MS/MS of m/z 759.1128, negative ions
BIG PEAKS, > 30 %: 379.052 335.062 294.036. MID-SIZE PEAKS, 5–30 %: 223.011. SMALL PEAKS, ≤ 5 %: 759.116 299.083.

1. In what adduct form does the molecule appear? [2M-H]-
2. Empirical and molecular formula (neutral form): C17H17ClN2O4S
3. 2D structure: O=C(O)c1csc(CNC(=O)C2(c3cccc(Cl)c3)CCOCC2)n1
4. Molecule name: 2-({[4-(3-chlorophenyl)oxan-4-yl]formamido}methyl)-1,3-thiazole-4-carboxylic acid
5. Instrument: Bruker timsTOF Pro 2
6. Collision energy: stepped 20/40/60 eV
7. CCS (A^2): 265.1
